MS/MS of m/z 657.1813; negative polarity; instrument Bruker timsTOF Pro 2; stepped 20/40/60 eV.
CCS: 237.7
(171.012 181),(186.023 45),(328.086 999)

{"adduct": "[2M-H]-", "formula": "C14H19NO6S", "rdbe": "6", "smiles": "COc1ccccc1S(=O)(=O)NC(C(=O)O)C1CCOCC1", "name": "2-(2-methoxybenzenesulfonamido)-2-(oxan-4-yl)acetic acid"}
